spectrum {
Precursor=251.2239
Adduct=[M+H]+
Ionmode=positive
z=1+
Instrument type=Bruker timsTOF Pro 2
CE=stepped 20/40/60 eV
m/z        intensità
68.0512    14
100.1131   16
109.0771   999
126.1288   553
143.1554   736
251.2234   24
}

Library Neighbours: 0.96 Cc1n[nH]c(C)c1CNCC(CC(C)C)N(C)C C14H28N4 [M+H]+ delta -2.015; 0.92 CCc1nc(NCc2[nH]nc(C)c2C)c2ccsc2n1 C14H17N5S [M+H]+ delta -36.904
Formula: C14H26N4
Precursor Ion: C14H27N4+
Fragments: 143.1554 C8H19N2+; 126.1288 C8H16N+; 109.0771 C6H9N2+
Smiles: Cc1n[nH]c(C)c1CNCCN1CCCC(C)C1
